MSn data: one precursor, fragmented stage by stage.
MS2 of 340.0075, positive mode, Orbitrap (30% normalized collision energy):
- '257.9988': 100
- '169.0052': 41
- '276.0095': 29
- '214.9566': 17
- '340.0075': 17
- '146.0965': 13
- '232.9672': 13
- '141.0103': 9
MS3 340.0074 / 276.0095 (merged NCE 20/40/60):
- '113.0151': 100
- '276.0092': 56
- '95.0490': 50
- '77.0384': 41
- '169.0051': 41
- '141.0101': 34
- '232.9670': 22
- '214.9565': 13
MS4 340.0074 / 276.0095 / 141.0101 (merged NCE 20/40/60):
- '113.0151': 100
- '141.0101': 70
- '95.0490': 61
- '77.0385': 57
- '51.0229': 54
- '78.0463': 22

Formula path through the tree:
C11H15ClNO5S2+, minus CH4OS gives C10H11ClNO4S+, minus C3H5NO3S gives C7H6ClO+
Question: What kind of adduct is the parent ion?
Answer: [M+H]+
Question: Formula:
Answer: C11H14ClNO5S2
Question: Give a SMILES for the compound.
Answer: O=S(=O)(NCC[S+](C)[O-])c1cc(Cl)cc(C(=O)O)c1C
